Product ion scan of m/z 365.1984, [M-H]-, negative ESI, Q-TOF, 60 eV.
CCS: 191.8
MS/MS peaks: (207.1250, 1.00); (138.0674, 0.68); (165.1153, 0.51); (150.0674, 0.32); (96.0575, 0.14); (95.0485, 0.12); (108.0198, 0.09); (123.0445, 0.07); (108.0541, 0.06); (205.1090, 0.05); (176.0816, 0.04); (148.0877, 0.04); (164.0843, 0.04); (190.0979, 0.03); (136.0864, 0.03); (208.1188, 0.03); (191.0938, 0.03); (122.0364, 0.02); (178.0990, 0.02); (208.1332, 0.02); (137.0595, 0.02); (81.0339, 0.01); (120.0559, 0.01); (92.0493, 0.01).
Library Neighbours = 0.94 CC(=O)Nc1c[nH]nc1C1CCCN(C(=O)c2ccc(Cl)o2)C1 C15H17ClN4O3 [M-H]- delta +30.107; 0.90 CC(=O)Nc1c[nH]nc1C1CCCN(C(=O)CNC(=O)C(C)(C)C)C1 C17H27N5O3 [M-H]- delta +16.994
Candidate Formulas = C21H26N4O2 (+0.3 ppm), C13H28ClFN8O (-0.5 ppm), C21H34OS2 (+1.6 ppm), C18H35FO2S2 (-1.6 ppm), C16H32FN2O4P (-7.4 ppm); 40 CHNOPSFCl formulas within 10 ppm
Formula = C21H26N4O2
Fragments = 207.1250 C10H15N4O-; 165.1153 C8H13N4-; 150.0674 C7H8N3O-; 138.0674 C6H8N3O-; 96.0575 C4H6N3-
Groups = amide; benzene ring; piperidine; pyrazole
Smiles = CC(=O)Nc1cn[nH]c1C1CCCN(C(=O)C2CCCc3ccccc32)C1
